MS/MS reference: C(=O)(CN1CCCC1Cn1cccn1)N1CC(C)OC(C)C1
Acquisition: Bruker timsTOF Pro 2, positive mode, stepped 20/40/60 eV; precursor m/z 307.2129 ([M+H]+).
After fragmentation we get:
81.0575 2 C5H7N+
84.0809 3 C5H10N+
94.0651 2 C6H8N+
96.0810 100 C6H10N+
98.0966 3 C6H12N+
128.1074 8 C7H14NO+
164.1189 37 C9H14N3+
209.1656 4 C12H21N2O+
239.1761 31 C13H23N2O2+
307.2134 60 C16H27N4O2+
CCS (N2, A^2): 175.8
